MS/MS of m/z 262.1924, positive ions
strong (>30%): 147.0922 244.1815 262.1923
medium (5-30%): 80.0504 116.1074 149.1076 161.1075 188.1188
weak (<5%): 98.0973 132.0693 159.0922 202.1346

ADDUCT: [M+H]+
CANDIDATE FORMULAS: C12H24FN3O2 (-0.5 ppm), C14H28ClNO (-3.1 ppm), C15H23N3O (+3.9 ppm), C12H27N3OS (-9.0 ppm), C8H20FN9 (+9.8 ppm); 6 CHNOPSFCl formulas within 10 ppm
FORMULA: C15H23N3O
FRAGMENTS: 244.1815 C15H22N3+, 188.1188 C11H14N3+, 147.0922 C9H11N2+, 116.1074 C6H14NO+, 80.0504 C5H6N+
GROUPS: alcohol; tertiary amine; pyrimidine
SMILES: CC(C)C(O)CN1CCc2nc(C3CC3)ncc2C1
INSTRUMENT: Bruker timsTOF Pro 2
COLLISION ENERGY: stepped 20/40/60 eV
CCS: 169.8
